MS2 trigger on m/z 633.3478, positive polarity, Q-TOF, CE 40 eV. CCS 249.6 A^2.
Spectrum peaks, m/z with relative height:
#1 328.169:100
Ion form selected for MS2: [2M+Na]+
From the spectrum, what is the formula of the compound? C18H24FNO2
Any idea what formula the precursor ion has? C36H48F2N2NaO4+
